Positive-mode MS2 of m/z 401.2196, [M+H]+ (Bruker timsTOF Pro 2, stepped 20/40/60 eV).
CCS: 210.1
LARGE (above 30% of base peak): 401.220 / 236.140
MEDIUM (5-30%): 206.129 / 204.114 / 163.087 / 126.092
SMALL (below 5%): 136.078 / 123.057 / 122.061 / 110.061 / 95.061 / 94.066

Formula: C21H28N4O4
Smiles: c1(NC(=O)CCN2CCC(OC)(c3nc(C4CC4)no3)CC2)ccc(OC)cc1
